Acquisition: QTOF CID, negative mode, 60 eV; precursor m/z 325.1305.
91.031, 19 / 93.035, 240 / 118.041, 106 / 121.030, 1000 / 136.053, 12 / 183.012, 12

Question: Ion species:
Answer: [M-H]-
Question: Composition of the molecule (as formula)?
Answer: C17H18N4O3
Question: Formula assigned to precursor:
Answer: C17H17N4O3-
Question: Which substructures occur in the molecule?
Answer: amide; methoxy; benzene ring; pyridine
Question: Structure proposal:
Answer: COc1ccc(CC(=O)NCc2nnc3ccccn23)cc1OC
